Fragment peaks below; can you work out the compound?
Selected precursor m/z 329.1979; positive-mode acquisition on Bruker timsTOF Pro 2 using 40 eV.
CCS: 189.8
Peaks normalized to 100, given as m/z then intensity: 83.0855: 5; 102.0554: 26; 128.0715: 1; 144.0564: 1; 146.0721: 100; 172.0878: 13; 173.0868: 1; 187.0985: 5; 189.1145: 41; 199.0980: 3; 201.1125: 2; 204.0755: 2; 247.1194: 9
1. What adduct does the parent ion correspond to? [M+H]+
2. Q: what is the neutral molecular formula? C18H24N4O2
3. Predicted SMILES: N#Cc1ccc(N2CCN(C(=O)COC3CCCCC3)CC2)nc1
